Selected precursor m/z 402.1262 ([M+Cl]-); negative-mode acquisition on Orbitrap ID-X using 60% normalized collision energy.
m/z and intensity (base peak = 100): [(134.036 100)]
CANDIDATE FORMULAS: C17H25N3O4S (+0.6 ppm), C15H30NO5PS (-3.9 ppm), C22H22FNO3 (-4.3 ppm); 36 CHNOPSFCl formulas within 5 ppm
FORMULA: C17H25N3O4S
GROUPS: sulfonamide; urea; benzene ring; piperidine
SMILES: N1(C(=O)NC2COc3c(C)cccc3C2)CCC(S(=O)(=O)NC)CC1
